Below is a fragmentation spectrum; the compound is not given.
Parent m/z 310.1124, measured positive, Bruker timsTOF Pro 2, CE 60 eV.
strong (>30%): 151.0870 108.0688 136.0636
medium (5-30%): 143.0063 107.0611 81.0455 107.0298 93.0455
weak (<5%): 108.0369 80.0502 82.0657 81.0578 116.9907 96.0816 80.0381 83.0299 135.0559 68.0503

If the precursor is [M+H]+, then M = 310.1124 - 1.0073 = 309.1051 Da.
Accurate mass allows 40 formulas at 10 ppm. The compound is C15H17ClFN3O (+2.3 ppm, 8 rings plus double bonds).
Fragment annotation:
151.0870 C8H11N2O+, loss of C7H7ClFN
143.0063 C7H5ClF+, loss of C8H13N3O
108.0369 C7H5F+, loss of C8H13ClN3O
107.0298 C7H4F+, loss of C8H14ClN3O
Each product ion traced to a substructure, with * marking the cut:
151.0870 *C(=O)c1cc(C(C)C)n(C)n1
143.0063 *Cc1c(F)cccc1Cl
108.0369 *Cc1c(*)cccc1F
107.0298 *Cc1c(*)cccc1F
Which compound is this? N-[(2-chloro-6-fluorophenyl)methyl]-1-methyl-5-(propan-2-yl)-1H-pyrazole-3-carboxamide, C15H17ClFN3O, SMILES CC(C)c1cc(C(=O)NCc2c(F)cccc2Cl)nn1C.
